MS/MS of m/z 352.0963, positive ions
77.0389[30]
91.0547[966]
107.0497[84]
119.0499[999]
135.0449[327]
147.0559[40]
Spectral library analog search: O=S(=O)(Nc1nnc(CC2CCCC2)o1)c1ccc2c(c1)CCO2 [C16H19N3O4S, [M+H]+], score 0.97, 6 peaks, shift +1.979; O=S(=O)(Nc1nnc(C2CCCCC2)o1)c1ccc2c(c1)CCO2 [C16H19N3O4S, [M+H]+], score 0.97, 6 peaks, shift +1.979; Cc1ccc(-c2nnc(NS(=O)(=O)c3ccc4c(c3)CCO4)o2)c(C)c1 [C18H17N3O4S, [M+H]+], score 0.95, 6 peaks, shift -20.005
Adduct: [M+H]+
Formula: C15H17N3O5S
Which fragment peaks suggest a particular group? 91.0547 = benzyl/tropylium, 77.0389 = phenyl
Give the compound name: 4-(2,3-dihydro-1-benzofuran-5-sulfonyl)-2-(5-methyl-1,3,4-oxadiazol-2-yl)morpholine
Putative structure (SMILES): Cc1nnc(C2CN(S(=O)(=O)c3ccc4c(c3)CCO4)CCO2)o1
MS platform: Bruker timsTOF Pro 2
CE: 60 eV
Collision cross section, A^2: 177.0
